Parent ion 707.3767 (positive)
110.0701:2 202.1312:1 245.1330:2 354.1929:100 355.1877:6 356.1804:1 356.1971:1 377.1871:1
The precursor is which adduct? [2M+H]+
Which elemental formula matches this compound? C19H23N5O2
Annotated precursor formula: C38H47N10O4+
Exercise: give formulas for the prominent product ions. 354.1929 C19H24N5O2+
What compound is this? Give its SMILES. O=C(c1coc(C2CC2)n1)N1CC(c2nc(C3CC3)n[nH]2)C(C2CC2)C1
Instrument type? Bruker timsTOF Pro 2
CE: 40 eV
Collision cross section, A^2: 274.1
